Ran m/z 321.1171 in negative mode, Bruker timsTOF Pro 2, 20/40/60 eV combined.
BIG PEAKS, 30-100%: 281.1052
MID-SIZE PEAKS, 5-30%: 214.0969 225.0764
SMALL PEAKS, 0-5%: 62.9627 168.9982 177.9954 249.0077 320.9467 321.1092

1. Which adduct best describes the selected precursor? [M-H]-
2. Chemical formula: C15H16F2N4O2
3. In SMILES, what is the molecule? CCC(=O)Nc1cccc(C(=O)Nc2c(C(F)F)n[nH]c2C)c1
4. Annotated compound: N-[3-(difluoromethyl)-5-methyl-1H-pyrazol-4-yl]-3-propanamidobenzamide
